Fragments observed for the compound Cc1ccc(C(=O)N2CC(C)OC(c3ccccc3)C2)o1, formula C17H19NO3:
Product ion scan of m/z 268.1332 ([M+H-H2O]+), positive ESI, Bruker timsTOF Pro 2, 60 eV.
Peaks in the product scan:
BEGIN PEAKS
75.0231 0.078
77.0375 0.067
91.0544 0.217
105.0320 0.027
109.0288 1.000
196.0775 0.041
END PEAKS
